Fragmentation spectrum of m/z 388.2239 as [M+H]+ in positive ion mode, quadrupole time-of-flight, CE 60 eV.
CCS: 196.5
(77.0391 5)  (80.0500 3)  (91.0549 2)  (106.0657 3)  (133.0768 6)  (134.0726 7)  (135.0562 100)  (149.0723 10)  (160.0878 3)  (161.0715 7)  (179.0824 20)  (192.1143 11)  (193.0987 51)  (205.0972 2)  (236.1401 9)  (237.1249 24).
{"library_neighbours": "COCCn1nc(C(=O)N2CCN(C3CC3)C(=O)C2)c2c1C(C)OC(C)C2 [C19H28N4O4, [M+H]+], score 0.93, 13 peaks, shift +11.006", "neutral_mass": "387.2158", "candidate_formulas": "C12H31FN7O4P (+1.8 ppm), C21H29N3O4 (+2.1 ppm), C17H35ClFNO5 (-5.6 ppm), C16H35F2N3OS2 (-6.0 ppm); 55 CHNOPSFCl formulas within 10 ppm", "formula": "C21H29N3O4", "precursor_ion": "C21H30N3O4+", "fragments": "237.1249 C12H17N2O3+; 193.0987 C10H13N2O2+; 192.1143 C10H14N3O+; 179.0824 C9H11N2O2+; 135.0562 C7H7N2O+", "smiles": "COCCn1nc(C(=O)NCCOc2ccccc2C)c2c1C(C)OC(C)C2"}
